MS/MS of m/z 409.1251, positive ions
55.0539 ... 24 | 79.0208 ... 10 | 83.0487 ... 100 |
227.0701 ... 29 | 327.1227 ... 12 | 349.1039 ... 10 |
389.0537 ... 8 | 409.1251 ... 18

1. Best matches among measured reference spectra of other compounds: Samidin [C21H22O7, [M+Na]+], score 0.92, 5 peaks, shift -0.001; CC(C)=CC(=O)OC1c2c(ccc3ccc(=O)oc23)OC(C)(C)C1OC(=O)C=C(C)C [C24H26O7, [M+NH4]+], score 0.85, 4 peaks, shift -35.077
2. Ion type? [M+Na]+
3. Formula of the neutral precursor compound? C21H22O7
4. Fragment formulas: 349.1039 C19H18NaO5+, 327.1227 C19H19O5+, 227.0701 C14H11O3+, 83.0487 C5H7O+, 55.0539 C4H7+
5. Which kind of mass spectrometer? Orbitrap ID-X
6. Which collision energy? NCE 30
